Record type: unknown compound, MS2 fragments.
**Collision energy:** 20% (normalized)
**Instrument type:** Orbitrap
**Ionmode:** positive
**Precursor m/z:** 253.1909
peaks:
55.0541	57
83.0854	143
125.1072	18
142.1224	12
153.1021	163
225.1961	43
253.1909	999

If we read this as [M+H]+, the neutral should be 253.1909 - 1.0073 = 252.1836 Da.
3 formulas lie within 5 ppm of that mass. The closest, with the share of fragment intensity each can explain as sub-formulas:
C14H24N2O2 -0.6 ppm, 100%
C9H25ClN6 +2.8 ppm, 0%
C7H24N8S -3.3 ppm, 46%
No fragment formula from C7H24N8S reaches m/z 153.1021, yet C14H24N2O2 explains it as C8H13N2O+.
Fragment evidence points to C14H24N2O2; deviation -0.6 ppm, 4 rings plus double bonds.
Fragment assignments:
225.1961 C13H25N2O+, loss of carbon monoxide (CO)
153.1021 C8H13N2O+, loss of C6H12O
83.0854 C6H11+, loss of C8H14N2O2
55.0541 C4H7+, loss of C10H18N2O2
So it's CC(C)CC1COC(C2=NC(CC(C)C)CO2)=N1, which fits C14H24N2O2.
